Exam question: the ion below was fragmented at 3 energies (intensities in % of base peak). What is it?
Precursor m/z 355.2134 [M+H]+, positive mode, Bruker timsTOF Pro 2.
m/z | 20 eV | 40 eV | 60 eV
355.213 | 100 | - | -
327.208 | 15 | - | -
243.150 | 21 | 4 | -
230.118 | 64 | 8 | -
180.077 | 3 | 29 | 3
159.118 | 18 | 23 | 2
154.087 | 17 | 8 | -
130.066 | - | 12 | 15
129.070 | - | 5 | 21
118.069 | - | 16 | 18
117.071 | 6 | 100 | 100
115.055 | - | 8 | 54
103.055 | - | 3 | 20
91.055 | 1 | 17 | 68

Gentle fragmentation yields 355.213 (C20H27N4O2+) as the main ion, while stronger fragmentation makes 117.071 (C9H9+) the main ion.
Neutral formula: C20H26N4O2
Translate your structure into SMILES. CC1(C)CC(c2ccccc2)N(C(=O)c2cn(C3CCOCC3)nn2)C1
